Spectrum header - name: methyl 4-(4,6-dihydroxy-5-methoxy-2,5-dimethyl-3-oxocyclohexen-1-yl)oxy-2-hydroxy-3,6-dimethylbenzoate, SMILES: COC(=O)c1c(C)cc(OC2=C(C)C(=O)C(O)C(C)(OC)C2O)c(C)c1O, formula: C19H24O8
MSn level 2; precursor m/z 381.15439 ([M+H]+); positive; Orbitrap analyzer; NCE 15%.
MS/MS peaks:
peaks = [(107.04928,2,"C7H7O+"),(153.05478,100,"C8H9O3+"),(165.05498,40,"C9H9O3+"),(167.07066,3,"C9H11O3+"),(197.08124,5,"C10H13O4+"),(205.08643,8,"C12H13O3+"),(245.11793,4,"C15H17O3+"),(273.11285,23,"C16H17O4+"),(299.09235,3,"C17H15O5+"),(305.13907,13,"C17H21O5+"),(317.10272,22,"C17H17O6+"),(349.12875,68,"C18H21O7+")]
